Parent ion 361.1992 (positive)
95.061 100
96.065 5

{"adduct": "[M+H]+", "formula": "C17H24N6O3", "smiles": "Cn1ccnc1COCC(=O)N1CCC(C2CC2)C1c1n[nH]c(=O)n1C", "instrument": "Bruker timsTOF Pro 2", "collision_energy": "60 eV", "ccs": "185.8"}
